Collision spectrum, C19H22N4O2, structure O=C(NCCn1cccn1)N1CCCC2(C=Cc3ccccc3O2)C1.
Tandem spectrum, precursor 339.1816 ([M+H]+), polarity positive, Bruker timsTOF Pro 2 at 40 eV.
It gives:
95.062 [20]; 138.067 [98]; 157.066 [7]; 172.077 [6]; 200.108 [26]; 202.123 [100]; 228.103 [22]; 271.145 [35]
CCS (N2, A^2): 177.1
